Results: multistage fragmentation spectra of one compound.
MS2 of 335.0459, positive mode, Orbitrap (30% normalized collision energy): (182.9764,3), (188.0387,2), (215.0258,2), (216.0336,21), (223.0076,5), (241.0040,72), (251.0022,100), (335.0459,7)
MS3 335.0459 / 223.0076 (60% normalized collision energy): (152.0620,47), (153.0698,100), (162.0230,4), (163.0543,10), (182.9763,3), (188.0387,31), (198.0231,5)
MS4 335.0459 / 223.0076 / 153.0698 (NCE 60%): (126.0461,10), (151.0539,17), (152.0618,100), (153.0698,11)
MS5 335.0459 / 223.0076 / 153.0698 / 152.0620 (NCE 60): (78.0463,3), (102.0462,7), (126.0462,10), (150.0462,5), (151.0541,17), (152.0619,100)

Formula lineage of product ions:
C15H13Cl2N4O+, minus C3H4N4O gives C12H9Cl2+
adduct	[M+H]+
formula	C15H12Cl2N4O
name	5-(3,4-dichlorophenyl)-7-(2-furyl)-4,5,6,7-tetrahydro[1,2,4]triazolo[1,5-a]pyrimidine
smiles	Clc1ccc(C2CC(c3ccco3)n3ncnc3N2)cc1Cl
